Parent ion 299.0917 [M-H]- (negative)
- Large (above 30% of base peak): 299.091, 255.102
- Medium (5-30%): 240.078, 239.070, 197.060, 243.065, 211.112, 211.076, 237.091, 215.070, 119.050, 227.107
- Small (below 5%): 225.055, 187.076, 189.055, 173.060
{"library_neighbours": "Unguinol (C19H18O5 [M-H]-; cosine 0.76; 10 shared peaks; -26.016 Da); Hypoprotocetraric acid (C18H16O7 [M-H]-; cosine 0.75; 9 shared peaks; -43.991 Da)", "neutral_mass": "300.0998", "candidate_formulas": "C9H20N2O7S (-0.5 ppm), C11H25O3PS2 (+2.3 ppm), C17H16O5 (-2.7 ppm); 21 CHNOPSFCl formulas within 5 ppm", "formula": "C17H16O5", "class": "Depsides and depsidones", "smiles": "Cc1cc(O)c(C)c2c1Oc1c(C)c(O)cc(C)c1C(=O)O2", "instrument": "Orbitrap ID-X", "collision_energy": "NCE 20/30/60 merged"}
